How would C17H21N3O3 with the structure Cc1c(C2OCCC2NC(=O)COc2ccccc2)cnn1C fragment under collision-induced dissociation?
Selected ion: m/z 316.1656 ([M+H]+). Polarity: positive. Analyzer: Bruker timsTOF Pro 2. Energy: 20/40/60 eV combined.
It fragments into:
| mz | rel. int. | ion |
| --- | --- | --- |
| 77.0389 | 0.40 | C6H5+ |
| 79.0545 | 0.12 | C6H7+ |
| 97.0767 | 0.22 | C5H9N2+ |
| 98.0607 | 0.17 | C5H8NO+ |
| 107.0503 | 0.29 | C7H7O+ |
| 109.0768 | 0.18 | C6H9N2+ |
| 152.0826 | 0.07 | C7H10N3O+ |
| 164.1190 | 0.08 | C9H14N3+ |
| 165.1030 | 0.11 | C9H13N2O+ |
| 220.0974 | 1.00 | C12H14NO3+ |
| 298.1544 | 0.09 | C17H20N3O2+ |
| 316.1663 | 0.19 | C17H22N3O3+ |
CCS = 178.3
